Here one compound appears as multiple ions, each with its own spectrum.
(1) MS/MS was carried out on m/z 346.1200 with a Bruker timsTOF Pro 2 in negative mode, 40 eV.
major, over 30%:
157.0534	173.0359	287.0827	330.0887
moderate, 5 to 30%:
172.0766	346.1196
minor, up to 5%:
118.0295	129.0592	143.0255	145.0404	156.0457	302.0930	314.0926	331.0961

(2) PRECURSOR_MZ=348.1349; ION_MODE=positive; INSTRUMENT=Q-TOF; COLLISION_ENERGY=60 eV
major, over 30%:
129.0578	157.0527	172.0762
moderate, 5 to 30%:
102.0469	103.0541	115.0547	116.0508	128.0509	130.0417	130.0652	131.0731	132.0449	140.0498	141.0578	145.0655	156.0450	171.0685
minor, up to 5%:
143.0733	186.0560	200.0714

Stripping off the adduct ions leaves 347.1273 from 346.1200 as [M-H]-; 347.1276 from 348.1349 as [M+H]+.
formula	C20H17N3O3
fragments	from the [M-H]- precursor, 330.0887 C19H12N3O3-; 287.0827 C18H11N2O2-; 173.0359 C9H5N2O2-; 172.0766 C11H10NO-; 157.0534 C10H7NO-
smiles	COc1ccc2cc(C(=O)Nc3ccc4c(c3)C(=O)NC4)c(C)nc2c1
